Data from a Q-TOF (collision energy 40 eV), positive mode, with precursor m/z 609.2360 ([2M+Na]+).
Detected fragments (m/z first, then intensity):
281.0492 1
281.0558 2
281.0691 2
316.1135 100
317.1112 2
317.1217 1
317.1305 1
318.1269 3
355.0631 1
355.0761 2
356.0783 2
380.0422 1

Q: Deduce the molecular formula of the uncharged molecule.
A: C13H18F3NO3
